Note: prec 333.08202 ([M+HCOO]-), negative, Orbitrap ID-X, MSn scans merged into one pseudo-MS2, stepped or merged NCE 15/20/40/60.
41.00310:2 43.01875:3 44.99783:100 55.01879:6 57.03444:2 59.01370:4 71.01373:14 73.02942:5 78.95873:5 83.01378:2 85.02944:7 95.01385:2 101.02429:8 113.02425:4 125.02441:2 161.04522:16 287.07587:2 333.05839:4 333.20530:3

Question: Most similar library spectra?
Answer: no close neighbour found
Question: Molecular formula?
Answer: C12H16O8
Question: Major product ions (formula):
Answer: 161.04522 C6H9O5-; 113.02425 C5H5O3-; 101.02429 C4H5O3-; 85.02944 C4H5O2-; 73.02942 C3H5O2-; 71.01373 C3H3O2-; 55.01879 C3H3O-; 44.99783 CHO2-
Question: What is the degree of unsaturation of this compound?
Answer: 5
Question: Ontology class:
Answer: Organic oxygen compounds > Organooxygen compounds > Carbohydrates and carbohydrate conjugates
Question: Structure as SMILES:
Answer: Cc1occc(=O)c1OC1OC(CO)C(O)C(O)C1O
Question: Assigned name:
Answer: Dianthoside
